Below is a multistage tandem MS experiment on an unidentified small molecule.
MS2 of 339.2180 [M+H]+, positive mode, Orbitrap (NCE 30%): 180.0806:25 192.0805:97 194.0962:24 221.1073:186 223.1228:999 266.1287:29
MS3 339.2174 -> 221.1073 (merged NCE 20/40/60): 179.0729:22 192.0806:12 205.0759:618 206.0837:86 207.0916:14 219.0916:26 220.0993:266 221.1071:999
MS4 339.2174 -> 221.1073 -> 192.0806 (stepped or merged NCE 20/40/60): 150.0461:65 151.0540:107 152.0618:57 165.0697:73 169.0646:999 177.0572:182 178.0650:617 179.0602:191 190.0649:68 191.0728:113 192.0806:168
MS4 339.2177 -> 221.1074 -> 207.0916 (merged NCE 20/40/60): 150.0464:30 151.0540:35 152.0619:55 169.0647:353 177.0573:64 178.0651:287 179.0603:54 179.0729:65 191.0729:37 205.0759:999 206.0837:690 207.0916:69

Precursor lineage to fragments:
C20H27N4O+ -(C5H14N2O)-> C15H13N2+ -(CH3N)-> C14H10N+
C20H27N4O+ -(C5H14N2O)-> C15H13N2+ -(CH2)-> C14H11N2+
Deduce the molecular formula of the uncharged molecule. C20H26N4O
Can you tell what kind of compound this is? Organoheterocyclic compounds > Quinolines and derivatives > Indoloquinolines
Write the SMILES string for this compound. C1c2c[nH]c3cccc(c23)C2=CC(NC(=O)N(CC)CC)CN(C)C12
Any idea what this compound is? Lisuride
